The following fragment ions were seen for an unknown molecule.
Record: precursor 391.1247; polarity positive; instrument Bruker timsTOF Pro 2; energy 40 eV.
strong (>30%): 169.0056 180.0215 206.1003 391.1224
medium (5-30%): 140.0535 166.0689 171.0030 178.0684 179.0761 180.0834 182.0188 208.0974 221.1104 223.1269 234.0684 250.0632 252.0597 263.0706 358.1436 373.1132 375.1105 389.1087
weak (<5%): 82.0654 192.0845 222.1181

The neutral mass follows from [M+H]+ as 391.1247 - 1.0073 = 390.1174 Da.
Elemental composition C20H23ClN2O2S (+1.4 ppm, RDBE 10), picked from 153 formulas within 10 ppm.
My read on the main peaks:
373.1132 C20H22ClN2OS+, loss of water (H2O)
250.0632 C13H13ClNO2+, loss of C7H11NS
223.1269 C12H19N2S+, loss of C8H5ClO2
206.1003 C12H16NS+, loss of C8H8ClNO2
180.0215 C9H7ClNO+, loss of C11H17NOS
169.0056 C8H6ClO2+, loss of C12H18N2S
166.0689 C9H12NS+, loss of C11H12ClNO2
Substructure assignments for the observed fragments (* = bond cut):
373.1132 *C(=O)c1cccc(Cl)c1CN1CCC(c2nc3c(s2)CCCC3)CC1
250.0632 *C1CCN(Cc2c(Cl)cccc2C(=O)O)CC1
223.1269 *N1CCC(c2nc3c(s2)CCCC3)CC1
206.1003 *CCC(CC*)c1nc2c(s1)CCCC2
The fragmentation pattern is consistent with O=C(O)c1cccc(Cl)c1CN1CCC(c2nc3c(s2)CCCC3)CC1, formula C20H23ClN2O2S.
